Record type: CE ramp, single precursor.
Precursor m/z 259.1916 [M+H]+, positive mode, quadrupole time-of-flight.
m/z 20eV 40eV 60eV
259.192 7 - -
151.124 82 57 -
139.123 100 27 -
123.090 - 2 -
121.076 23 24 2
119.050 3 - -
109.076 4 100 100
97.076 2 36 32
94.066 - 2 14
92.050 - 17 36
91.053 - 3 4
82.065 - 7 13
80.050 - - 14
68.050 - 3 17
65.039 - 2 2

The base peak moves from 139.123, C8H15N2+, at the lowest energy to 109.076, C6H9N2+, at the highest.
formula: C15H22N4
smiles: CCCn1nc(C)c(CNc2ncccc2C)c1C
